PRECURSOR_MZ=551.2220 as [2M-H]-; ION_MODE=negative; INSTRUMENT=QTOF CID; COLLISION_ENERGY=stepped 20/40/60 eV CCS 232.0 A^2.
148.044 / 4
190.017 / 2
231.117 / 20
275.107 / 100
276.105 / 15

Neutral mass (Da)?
276.1144
Neutral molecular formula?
C11H20N2O4S
The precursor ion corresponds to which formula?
C22H39N4O8S2-
Annotated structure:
O=C(O)C1CCN(S(=O)(=O)N2CCCCC2)CC1
